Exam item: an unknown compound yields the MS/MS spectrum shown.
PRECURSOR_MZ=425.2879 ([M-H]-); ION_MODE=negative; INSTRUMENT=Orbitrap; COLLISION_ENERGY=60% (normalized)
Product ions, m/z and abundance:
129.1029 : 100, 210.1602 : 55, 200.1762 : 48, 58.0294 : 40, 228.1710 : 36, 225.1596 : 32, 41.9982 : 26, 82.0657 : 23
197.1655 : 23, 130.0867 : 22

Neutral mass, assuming [M-H]-: 425.2879 + 1.0073 = 426.2952 Da.
Got 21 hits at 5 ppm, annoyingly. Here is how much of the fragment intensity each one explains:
C18H40F2N6OS -0.1 ppm, 100%
C20H38N6O4 -0.7 ppm, 100%
C15H39ClN10O2 +1.4 ppm, 86%
C14H39N10O3P +1.8 ppm, 100%
C19H41F2N4O2P +3.9 ppm, 100%
Tie-break: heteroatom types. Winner C20H38N6O4 (-0.7 ppm, RDBE 5); runner-up C14H39N10O3P needs more element kinds.
Explained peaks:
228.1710 C11H22N3O2-, loss of C9H15N3O2
210.1602 C11H20N3O-, loss of C9H17N3O3
200.1762 C10H22N3O-, loss of C10H15N3O3
197.1655 C11H21N2O-, loss of C9H16N4O3
130.0867 C6H12NO2-, loss of C14H25N5O2
129.1029 C6H13N2O-, loss of C14H24N4O3
82.0657 C5H8N-, loss of C15H29N5O4
58.0294 C2H4NO-, loss of C18H33N5O3
41.9982 CNO-, loss of C19H37N5O3; cyanate
Assigned: Leupeptin / C20H38N6O4 / CC(=O)NC(CC(C)C)C(=O)NC(CC(C)C)C(=O)NC(C=O)CCCN=C(N)N
Stereo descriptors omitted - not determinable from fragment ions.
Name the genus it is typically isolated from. Streptomyces
